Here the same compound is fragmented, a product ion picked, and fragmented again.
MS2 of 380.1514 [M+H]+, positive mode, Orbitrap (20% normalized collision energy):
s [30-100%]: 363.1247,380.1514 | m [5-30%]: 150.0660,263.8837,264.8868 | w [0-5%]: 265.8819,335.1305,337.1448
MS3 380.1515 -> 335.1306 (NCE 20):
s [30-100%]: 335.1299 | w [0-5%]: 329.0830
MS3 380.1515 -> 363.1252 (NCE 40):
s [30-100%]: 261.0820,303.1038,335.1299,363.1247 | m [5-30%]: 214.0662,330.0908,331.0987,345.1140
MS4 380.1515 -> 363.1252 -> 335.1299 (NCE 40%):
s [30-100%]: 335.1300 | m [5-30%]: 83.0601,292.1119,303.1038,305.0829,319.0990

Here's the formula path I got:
C20H19FN5O2+ -(CH3NO)-> C19H16FN4O+
C20H19FN5O2+ -(H3N)-> C20H16FN4O2+ -(CO)-> C19H16FN4O+
Deduce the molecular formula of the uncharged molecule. C20H18FN5O2
Class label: Pyridines and derivatives / Phenylpyridines
Connectivity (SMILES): COc1cccc(-c2cc(F)ccc2C2Cc3nc(N)nc(C)c3C(=O)N2)n1
Exam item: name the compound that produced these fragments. NVP-HSP990
